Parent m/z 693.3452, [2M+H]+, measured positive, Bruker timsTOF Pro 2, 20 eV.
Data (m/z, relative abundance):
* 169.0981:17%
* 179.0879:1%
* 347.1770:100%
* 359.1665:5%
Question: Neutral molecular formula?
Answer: C19H23FN2O3
Question: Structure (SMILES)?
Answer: O=C(NC1(c2ccc(F)cc2)CCOCC1)C1CC(=O)N(C2CC2)C1
